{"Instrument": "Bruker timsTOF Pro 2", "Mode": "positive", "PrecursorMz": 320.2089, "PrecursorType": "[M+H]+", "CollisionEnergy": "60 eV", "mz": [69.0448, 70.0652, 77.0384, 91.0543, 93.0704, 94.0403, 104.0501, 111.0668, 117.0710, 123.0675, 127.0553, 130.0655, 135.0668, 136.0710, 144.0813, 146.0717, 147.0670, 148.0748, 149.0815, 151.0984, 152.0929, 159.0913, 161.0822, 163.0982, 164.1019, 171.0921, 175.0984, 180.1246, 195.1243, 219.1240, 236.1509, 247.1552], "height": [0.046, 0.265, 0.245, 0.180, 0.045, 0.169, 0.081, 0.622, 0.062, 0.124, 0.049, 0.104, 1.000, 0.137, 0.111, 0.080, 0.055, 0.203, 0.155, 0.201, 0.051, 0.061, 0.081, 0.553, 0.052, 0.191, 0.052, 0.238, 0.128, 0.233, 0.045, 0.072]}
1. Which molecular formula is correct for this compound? C16H25N5O2
2. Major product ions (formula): 219.1240 C11H15N4O+, 180.1246 C8H14N5+, 163.0982 C8H11N4+, 151.0984 C7H11N4+, 135.0668 C6H7N4+, 111.0668 C4H7N4+, 94.0403 C4H4N3+, 70.0652 C4H8N+
3. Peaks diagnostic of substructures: 70.0652 = pyrrolinium (proline/pyrrolidine immonium)
4. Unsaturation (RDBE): 7
5. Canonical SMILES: CCC(=O)N1CCC(Nc2nccc(NC3CCCOC3)n2)C1
6. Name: 1-[3-({4-[(oxan-3-yl)amino]pyrimidin-2-yl}amino)pyrrolidin-1-yl]propan-1-one
